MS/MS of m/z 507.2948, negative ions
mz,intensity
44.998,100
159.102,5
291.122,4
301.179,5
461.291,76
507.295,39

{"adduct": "[M+HCOO]-", "candidate_formulas": "C21H35FN10O (-2.9 ppm), C27H42O6 (-3.3 ppm), C23H38F4N4O (-3.4 ppm), C28H40F2O3 (+4.4 ppm); 34 CHNOPSFCl formulas within 5 ppm", "formula": "C27H42O6", "fragments": "301.179 C19H25O3-; 159.102 C8H15O3-", "rdbe": "7", "class": "Lipids and lipid-like molecules / Steroids and steroid derivatives", "smiles": "CC(C)(O)CCC(O)C(C)(O)C1CC=C2C3=C(CCC21C)C1(C)CC(O)C(O)CC1C(=O)C3", "name": "Podecdysone B", "reported_from": "Niedenzuella multiglandulosa", "instrument": "Orbitrap ID-X", "collision_energy": "20% (normalized)"}
